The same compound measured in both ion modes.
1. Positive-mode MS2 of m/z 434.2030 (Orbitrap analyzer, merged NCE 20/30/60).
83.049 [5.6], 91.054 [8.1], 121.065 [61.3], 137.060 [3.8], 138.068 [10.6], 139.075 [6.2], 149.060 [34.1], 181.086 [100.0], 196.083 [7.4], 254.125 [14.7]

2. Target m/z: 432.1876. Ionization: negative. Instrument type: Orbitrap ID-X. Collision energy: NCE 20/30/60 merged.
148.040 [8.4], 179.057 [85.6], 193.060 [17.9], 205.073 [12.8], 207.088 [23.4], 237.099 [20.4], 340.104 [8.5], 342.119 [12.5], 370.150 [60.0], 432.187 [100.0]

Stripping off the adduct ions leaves 433.1957 from 434.2030 as [M+H]+, 433.1949 from 432.1876 as [M-H]-.
1. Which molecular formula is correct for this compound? C20H27N5O6
2. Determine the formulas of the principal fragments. from the [M+H]+ precursor, 254.125 C10H16N5O3+, 181.086 C10H13O3+, 149.060 C9H9O2+, 138.068 C8H10O2+, 121.065 C8H9O+
3. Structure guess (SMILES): COCCn1c(NC(CO)c2ccc(OC)c(OC)c2)nc2c1c(=O)n(C)c(=O)n2C
4. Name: Sdz mks 492
